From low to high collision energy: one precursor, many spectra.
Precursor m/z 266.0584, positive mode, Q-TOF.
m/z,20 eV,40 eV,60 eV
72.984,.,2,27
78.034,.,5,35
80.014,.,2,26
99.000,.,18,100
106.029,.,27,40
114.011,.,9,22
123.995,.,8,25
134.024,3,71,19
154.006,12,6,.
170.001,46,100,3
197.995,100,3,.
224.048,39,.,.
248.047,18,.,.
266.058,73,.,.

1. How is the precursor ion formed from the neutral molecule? [M+H-CH3OH]+
2. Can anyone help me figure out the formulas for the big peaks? 248.047 C13H11ClNO2+; 224.048 C11H11ClNO2+; 197.995 C8H5ClNO3+; 170.001 C7H5ClNO2+; 154.006 C7H5ClNO+; 134.024 C7H4NO2+; 123.995 C6H3ClN+; 106.029 C6H4NO+
3. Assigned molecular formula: C14H16ClNO4
4. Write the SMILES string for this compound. COC1(CC(=O)Nc2ccc(Cl)c(C(=O)O)c2)CCC1
